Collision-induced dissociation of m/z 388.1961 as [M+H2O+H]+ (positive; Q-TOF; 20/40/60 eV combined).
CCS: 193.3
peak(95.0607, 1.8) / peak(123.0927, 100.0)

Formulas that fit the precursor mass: C14H23F4N5O2 (-1.4 ppm), C19H23N5O3 (-5.0 ppm), C10H25FN9O3P (-5.3 ppm), C16H26F3NO5 (+5.3 ppm), C12H29ClN7O2P (-7.1 ppm); 52 CHNOPSFCl formulas within 10 ppm. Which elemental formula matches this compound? C19H23N5O3. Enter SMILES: COCCN1C(=O)CC(CNc2nc3ccccc3o2)C1c1cnn(C)c1. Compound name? (4S,5R)-4-{[(1,3-benzoxazol-2-yl)amino]methyl}-1-(2-methoxyethyl)-5-(1-methyl-1H-pyrazol-4-yl)pyrrolidin-2-one.
